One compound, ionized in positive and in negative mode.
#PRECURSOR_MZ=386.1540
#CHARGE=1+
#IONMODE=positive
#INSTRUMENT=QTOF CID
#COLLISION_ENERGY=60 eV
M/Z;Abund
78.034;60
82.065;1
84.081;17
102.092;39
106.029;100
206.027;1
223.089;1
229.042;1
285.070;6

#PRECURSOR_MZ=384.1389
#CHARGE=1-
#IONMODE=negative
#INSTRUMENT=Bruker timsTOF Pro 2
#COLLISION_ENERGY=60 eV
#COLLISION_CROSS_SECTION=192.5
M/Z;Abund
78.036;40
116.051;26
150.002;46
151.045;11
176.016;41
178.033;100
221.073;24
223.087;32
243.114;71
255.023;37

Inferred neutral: 385.1467 from 386.1540 as [M+H]+, 385.1462 from 384.1389 as [M-H]-
{"formula": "C20H23N3O3S", "fragments": "from the [M+H]+ precursor, 285.070 C15H13N2O2S+, 106.029 C6H4NO+, 102.092 C5H12NO+, 84.081 C5H10N+, 78.034 C5H4N+", "smiles": "O=C(Nc1sc2c(c1C(=O)N1CCC(CO)C1)CCCC2)c1cccnc1", "name": "N-{3-[3-(hydroxymethyl)pyrrolidine-1-carbonyl]-4,5,6,7-tetrahydro-1-benzothiophen-2-yl}pyridine-3-carboxamide"}
